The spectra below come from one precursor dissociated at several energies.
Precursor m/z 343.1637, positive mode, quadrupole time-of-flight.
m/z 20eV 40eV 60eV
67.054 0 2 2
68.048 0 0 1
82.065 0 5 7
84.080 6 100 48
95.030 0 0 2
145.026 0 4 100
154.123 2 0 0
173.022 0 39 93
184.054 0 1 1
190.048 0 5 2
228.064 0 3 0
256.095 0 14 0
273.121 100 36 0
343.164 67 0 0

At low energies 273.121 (C13H16F3N2O+) dominates the spectrum; 145.026 (C7H4F3+) does so at high energies.
Which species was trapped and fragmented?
[M+H]+
Assign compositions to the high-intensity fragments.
273.121 C13H16F3N2O+; 256.095 C13H13F3NO+; 173.022 C8H4F3O+; 145.026 C7H4F3+; 84.080 C5H10N+
Elemental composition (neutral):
C17H21F3N2O2
Structure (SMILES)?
CC(C)C(=O)N1CCC(NC(=O)c2ccc(C(F)(F)F)cc2)CC1
